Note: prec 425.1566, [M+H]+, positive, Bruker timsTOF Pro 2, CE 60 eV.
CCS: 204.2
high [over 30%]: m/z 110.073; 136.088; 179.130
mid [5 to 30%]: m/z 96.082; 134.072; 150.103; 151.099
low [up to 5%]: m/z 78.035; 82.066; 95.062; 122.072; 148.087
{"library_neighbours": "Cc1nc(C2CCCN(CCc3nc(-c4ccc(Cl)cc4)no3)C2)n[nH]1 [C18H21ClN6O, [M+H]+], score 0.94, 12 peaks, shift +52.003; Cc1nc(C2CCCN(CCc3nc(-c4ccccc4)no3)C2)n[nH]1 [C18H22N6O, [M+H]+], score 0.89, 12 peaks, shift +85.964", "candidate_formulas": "C15H31F2O7PS (-0.7 ppm), C21H21FN6OS (+2.7 ppm), C25H25FO3S (-3.6 ppm), C22H29ClO4S (+4.3 ppm); 206 CHNOPSFCl formulas within 10 ppm", "formula": "C21H21FN6OS", "smiles": "Cc1nc(C2CCCN(Cc3nc4cc(-c5ccc(F)cc5)sc4c(=O)[nH]3)C2)n[nH]1"}
